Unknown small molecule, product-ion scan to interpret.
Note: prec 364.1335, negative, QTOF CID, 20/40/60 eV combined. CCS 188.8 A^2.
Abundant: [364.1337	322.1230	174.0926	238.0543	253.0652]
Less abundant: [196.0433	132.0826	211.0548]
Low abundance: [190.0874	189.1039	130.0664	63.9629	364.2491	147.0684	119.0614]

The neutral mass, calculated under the [M-H]- assumption, is 364.1335 + 1.0073 = 365.1408 Da.
Formula: C17H23N3O4S, -0.4 ppm, RDBE 8 (one of 80 candidates at 10 ppm).
What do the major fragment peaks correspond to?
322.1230 C15H20N3O3S-, loss of ketene (C2H2O)
253.0652 C11H13N2O3S-, loss of C6H9NO
238.0543 C11H12NO3S-, loss of C6H10N2O
196.0433 C9H10NO2S-, loss of C8H12N2O2
174.0926 C11H12NO-, loss of C6H10N2O3S
In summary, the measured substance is N1CCCCC(NS(=O)(=O)c2ccc3c(c2)CCCN3C(C)=O)C1=O, of composition C17H23N3O4S.
